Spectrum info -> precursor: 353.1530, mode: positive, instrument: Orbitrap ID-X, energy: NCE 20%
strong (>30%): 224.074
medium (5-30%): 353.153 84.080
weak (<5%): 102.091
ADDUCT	[M+H]+
NEUTRAL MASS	352.1457
CANDIDATE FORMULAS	C17H24N2O4S (+0.1 ppm), C20H21ClN4 (+0.7 ppm), C10H24N8O2S2 (-1.8 ppm), C17H22ClFN4O (-2.5 ppm), C9H24Cl2F2N8 (-3.4 ppm); 35 CHNOPSFCl formulas within 5 ppm
FORMULA	C17H24N2O4S
PRECURSOR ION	C17H25N2O4S+
SMILES	O=C(NCC1CCCO1)C1CCCCN1S(=O)(=O)c1ccccc1
